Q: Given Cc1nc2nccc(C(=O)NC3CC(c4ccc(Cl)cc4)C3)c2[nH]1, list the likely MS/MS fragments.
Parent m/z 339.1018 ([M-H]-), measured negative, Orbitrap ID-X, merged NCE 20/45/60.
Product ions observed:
41.9982   6 | 131.0488   6 | 132.0566   100 | 175.0625   6 | 201.0784   67 | 339.1017   94
